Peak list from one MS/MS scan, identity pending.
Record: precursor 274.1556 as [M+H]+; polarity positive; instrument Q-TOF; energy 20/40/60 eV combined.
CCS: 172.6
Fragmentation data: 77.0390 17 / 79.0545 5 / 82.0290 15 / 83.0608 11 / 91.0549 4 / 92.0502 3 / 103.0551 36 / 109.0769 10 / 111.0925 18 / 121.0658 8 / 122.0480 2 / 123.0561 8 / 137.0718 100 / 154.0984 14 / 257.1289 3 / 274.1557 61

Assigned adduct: [M+H]+. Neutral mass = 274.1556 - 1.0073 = 273.1483 Da.
Within 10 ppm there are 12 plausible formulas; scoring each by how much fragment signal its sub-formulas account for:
C8H19N9S -0.3 ppm, 42%
C12H20FN3O3 -2.0 ppm, 85%
C15H19N3O2 +2.2 ppm, 100%
C10H20ClN7 +5.3 ppm, 74%
C8H16FN9O +7.8 ppm, 100%
Equal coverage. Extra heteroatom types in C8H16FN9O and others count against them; C15H19N3O2 stands (+2.2 ppm, RDBE 8).
What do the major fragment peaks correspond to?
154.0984 C7H12N3O+, loss of C8H8O
137.0718 C7H9N2O+, loss of C8H11NO
111.0925 C6H11N2+, loss of C9H9NO2
109.0769 C6H9N2+, loss of C9H11NO2
103.0551 C8H7+, loss of C7H13N3O2
83.0608 C4H7N2+, loss of C11H13NO2
77.0390 C6H5+, loss of C9H15N3O2; phenyl
Substructure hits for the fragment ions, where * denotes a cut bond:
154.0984 *NC(=O)c1cn(C)nc1CC
137.0718 *C(=O)c1cn(C)nc1CC
111.0925 *c1cn(C)nc1CC
109.0769 *c1cn(C)nc1CC
Pretty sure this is 3-ethyl-N-(2-hydroxy-1-phenylethyl)-1-methyl-1H-pyrazole-4-carboxamide, C15H19N3O2, SMILES CCc1nn(C)cc1C(=O)NC(CO)c1ccccc1.
